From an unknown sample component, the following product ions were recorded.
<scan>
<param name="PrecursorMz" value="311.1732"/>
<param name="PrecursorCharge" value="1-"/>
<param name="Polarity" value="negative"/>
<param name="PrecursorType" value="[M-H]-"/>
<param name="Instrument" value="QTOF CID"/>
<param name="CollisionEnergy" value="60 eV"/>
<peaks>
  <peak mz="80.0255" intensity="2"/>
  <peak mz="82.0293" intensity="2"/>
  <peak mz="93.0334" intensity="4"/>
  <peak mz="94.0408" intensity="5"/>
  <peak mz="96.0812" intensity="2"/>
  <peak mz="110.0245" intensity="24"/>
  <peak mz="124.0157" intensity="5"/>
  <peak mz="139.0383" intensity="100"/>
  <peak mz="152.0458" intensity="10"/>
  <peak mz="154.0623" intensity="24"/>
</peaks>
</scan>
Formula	C14H24N4O4
Groups	ester; alcohol; methoxy; urea; pyrazole
Smiles	COC(=O)c1cc(NC(=O)NC(CO)CC(C)(C)C)n(C)n1
Name	methyl 5-{[(1-hydroxy-4,4-dimethylpentan-2-yl)carbamoyl]amino}-1-methyl-1H-pyrazole-3-carboxylate
